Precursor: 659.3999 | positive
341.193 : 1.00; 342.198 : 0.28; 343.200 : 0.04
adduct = [2M+Na]+
formula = C17H26N4O2
instrument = Bruker timsTOF Pro 2
collision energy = 20 eV
ccs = 250.3
